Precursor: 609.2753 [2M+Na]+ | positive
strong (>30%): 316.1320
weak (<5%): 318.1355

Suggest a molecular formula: C16H20FNO3
MS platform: Bruker timsTOF Pro 2
CE: 40 eV
Collision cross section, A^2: 240.0
